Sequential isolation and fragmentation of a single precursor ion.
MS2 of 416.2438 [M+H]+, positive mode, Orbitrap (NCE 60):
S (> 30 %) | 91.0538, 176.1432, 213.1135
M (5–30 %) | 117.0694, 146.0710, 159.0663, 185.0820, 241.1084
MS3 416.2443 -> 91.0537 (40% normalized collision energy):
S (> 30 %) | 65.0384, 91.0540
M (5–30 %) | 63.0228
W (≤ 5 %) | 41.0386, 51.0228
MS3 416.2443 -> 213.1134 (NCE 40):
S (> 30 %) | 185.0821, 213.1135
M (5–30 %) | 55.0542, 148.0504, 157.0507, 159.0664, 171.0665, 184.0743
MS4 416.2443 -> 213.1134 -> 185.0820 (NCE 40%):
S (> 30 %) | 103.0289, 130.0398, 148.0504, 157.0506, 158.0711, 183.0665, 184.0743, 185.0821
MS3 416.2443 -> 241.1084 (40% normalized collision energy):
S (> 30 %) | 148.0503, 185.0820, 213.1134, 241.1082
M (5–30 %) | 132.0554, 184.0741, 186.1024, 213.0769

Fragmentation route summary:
C25H30N5O+ -(C18H23N5O)-> C7H7+
C25H30N5O+ -(C13H17NO)-> C12H13N4+ -(C2H4)-> C10H9N4+
C25H30N5O+ -(C12H17N)-> C13H13N4O+
Question: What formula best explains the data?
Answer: C25H29N5O
Question: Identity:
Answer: 3-(4-BENZYLPIPERIDINE-1-CARBONYL)-1-{PYRIDO[2,3-B]PYRAZIN-7-YL}PIPERIDINE
Question: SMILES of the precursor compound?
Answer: O=C(C1CCCN(c2cnc3nccnc3c2)C1)N1CCC(Cc2ccccc2)CC1
